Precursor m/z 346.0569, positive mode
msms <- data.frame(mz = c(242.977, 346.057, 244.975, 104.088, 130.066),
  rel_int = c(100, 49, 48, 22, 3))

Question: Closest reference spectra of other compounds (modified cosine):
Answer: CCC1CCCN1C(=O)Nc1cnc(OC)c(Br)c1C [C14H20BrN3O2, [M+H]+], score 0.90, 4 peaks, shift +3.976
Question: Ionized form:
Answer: [M+H]+
Question: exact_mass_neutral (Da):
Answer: 345.0488
Question: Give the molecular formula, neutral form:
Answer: C13H17BrFN3O2
Question: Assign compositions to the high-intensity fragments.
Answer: 242.977 C8H8BrN2O2+, 130.066 C6H9FNO+, 104.088 C5H11FN+
Question: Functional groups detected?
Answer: methoxy, urea, pyridine, pyrrolidine, aryl bromide
Question: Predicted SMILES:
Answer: COc1ncc(NC(=O)N2CCC(CF)C2)c(C)c1Br
Question: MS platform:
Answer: Bruker timsTOF Pro 2
Question: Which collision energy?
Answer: 20 eV
Question: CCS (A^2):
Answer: 172.5
